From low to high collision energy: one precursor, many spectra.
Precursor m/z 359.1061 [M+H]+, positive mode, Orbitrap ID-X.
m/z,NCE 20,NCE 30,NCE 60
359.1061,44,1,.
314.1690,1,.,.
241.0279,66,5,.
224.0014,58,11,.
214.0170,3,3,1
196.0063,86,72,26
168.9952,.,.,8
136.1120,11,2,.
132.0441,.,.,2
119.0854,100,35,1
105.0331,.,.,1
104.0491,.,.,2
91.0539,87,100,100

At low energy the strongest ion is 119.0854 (C9H11+), but at high energy 91.0539 (C7H7+) outgrows it.
Dominant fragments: 241.0279 C9H9N2O4S+; 224.0014 C9H6NO4S+; 196.0063 C8H6NO3S+; 136.1120 C9H14N+; 119.0854 C9H11+; 91.0539 C7H7+. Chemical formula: C18H18N2O4S. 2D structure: CC(Cc1ccccc1)NC(=O)CN1C(=O)c2ccccc2S1(=O)=O.
